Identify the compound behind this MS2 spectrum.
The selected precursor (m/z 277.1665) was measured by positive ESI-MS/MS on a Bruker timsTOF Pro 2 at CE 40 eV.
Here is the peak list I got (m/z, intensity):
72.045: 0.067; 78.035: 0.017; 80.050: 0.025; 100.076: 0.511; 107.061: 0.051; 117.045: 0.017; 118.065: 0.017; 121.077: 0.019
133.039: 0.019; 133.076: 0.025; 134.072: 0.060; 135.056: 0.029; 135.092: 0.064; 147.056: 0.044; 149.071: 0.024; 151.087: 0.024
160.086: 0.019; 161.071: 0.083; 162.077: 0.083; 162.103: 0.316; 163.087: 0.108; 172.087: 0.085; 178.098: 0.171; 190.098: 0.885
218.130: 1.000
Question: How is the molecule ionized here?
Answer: [M+H]+
Question: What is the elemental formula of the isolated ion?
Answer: C14H21N4O2+
Question: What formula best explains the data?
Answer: C14H20N4O2
Question: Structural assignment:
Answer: CCc1nn(CCCNC(C)=O)c(=O)c(C#N)c1CC
